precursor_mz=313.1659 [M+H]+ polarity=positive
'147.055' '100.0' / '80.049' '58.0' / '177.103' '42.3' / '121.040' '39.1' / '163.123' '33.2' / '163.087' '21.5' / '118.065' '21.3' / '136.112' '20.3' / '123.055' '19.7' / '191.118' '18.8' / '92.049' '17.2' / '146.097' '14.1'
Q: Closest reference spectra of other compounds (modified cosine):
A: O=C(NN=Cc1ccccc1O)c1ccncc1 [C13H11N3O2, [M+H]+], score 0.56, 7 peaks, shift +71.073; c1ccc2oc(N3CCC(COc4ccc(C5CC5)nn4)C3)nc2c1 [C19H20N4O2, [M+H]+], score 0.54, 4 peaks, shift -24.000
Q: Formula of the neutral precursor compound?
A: C17H20N4O2
Q: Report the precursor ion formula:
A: C17H21N4O2+
Q: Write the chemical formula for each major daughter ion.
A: 177.103 C10H13N2O+; 147.055 C8H7N2O+; 80.049 C5H6N+
Q: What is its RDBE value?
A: 10
Q: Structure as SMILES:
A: CCN(CC)c1ccc(C=NNC(=O)c2ccncc2)c(O)c1
Q: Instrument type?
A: Orbitrap ID-X
Q: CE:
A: NCE 60
